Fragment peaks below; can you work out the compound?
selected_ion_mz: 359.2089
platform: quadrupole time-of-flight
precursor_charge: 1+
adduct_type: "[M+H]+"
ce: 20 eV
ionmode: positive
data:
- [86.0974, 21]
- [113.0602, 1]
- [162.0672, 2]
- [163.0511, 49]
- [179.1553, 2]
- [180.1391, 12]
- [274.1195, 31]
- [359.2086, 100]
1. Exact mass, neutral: 358.2005
2. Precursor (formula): C19H27N4O3+
3. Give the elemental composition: C19H26N4O3
4. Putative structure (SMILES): CNC(=O)c1ccc(C(=O)NC2CCC(C(=O)N3CCCCC3)C2)cn1
